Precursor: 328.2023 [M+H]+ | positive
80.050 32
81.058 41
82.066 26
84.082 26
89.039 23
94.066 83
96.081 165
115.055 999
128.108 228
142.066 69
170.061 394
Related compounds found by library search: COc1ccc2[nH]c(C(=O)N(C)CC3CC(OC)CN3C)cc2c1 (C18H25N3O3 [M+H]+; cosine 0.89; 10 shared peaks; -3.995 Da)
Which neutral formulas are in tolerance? C10H27FN7O2P (+0.7 ppm), C19H25N3O2 (+1.1 ppm), C14H28F3N3S (-1.8 ppm), C16H26FN3O3 (-2.4 ppm), C11H26FN5O5 (+9.9 ppm); 27 CHNOPSFCl formulas within 10 ppm
Which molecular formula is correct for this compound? C19H25N3O2
Major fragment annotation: 170.061 C11H8NO+; 142.066 C10H8N+; 128.108 C7H14NO+; 96.081 C6H10N+; 94.066 C6H8N+; 81.058 C5H7N+; 80.050 C5H6N+
Which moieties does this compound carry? amide; methoxy; tertiary amine; benzene ring; pyrrolidine
Putative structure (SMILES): COC1CC(CN(C)C(=O)c2ccc(-c3ccccc3)[nH]2)N(C)C1
Which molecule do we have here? N-{[(2S,4S)-4-methoxy-1-methylpyrrolidin-2-yl]methyl}-N-methyl-5-phenyl-1H-pyrrole-2-carboxamide
MS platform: Bruker timsTOF Pro 2
Collision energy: 60 eV
CCS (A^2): 181.6
